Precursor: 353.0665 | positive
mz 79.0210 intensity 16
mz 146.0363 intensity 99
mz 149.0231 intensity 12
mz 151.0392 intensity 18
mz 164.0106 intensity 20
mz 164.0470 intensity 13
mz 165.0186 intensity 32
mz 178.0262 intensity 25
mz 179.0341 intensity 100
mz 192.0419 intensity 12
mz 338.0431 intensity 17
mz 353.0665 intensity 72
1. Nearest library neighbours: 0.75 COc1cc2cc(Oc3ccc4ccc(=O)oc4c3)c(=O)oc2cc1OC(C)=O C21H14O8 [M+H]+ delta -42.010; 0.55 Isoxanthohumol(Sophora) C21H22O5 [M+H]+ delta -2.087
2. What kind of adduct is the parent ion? [M+H]+
3. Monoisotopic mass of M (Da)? 352.0583
4. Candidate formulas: C10H6F2N10O3 (0.0 ppm), C10H14FN4O7P (+2.3 ppm), C19H12O7 (+2.6 ppm); 70 CHNOPSFCl formulas within 5 ppm
5. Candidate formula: C19H12O7
6. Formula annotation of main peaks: 179.0341 C9H7O4+, 178.0262 C9H6O4+, 165.0186 C8H5O4+, 164.0106 C8H4O4+, 146.0363 C9H6O2+
7. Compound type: Coumarins and derivatives / Hydroxycoumarins
8. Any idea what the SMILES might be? COc1cc2cc(Oc3ccc4ccc(=O)oc4c3)c(=O)oc2cc1O
9. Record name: Daphnoretin
10. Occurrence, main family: Thymelaeaceae
11. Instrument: Orbitrap ID-X
12. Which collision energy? merged NCE 20/45/60
